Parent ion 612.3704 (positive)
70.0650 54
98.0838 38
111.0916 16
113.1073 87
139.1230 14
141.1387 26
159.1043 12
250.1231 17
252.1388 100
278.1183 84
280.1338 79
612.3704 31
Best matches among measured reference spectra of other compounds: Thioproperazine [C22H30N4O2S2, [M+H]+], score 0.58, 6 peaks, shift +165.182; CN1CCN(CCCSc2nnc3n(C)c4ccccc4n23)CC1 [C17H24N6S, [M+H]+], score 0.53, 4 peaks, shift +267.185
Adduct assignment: [M+H]+
Formula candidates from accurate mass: C37H46FN5O2 (-0.7 ppm), C29H58NO8PS (+1.7 ppm), C40H53NS2 (+1.9 ppm), C28H52ClF6N3O2 (-3.4 ppm); 118 CHNOPSFCl formulas within 5 ppm
What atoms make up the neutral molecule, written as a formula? C37H46FN5O2
Interpreted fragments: 280.1338 C18H18NO2+, 278.1183 C18H16NO2+, 252.1388 C17H18NO+, 250.1231 C17H16NO+, 141.1387 C8H17N2+, 113.1073 C6H13N2+, 98.0838 C5H10N2+, 70.0650 C4H8N+
Structure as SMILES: Fc1ccc(CCN2CCN(C(=O)c3cccc(Oc4ccc5c(c4)c(C)c(C)n5CCCN4CCN(C)CC4)c3)CC2)cc1
MS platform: Orbitrap ID-X
Collision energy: merged NCE 20/45/60
